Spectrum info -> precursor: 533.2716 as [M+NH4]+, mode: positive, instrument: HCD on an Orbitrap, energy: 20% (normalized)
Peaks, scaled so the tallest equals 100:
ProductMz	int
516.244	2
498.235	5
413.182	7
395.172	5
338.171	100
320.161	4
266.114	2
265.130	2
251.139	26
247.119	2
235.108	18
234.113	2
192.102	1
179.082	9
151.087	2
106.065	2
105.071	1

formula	C25H33N5O7
groups	carboxylic acid, amide, alcohol, benzene ring
smiles	CCC(NC(=O)CC(NC(=O)C(CO)NC(=O)C(CC)NC(=O)c1ccc[nH]1)c1ccccc1)C(=O)O
name	Asterinin D
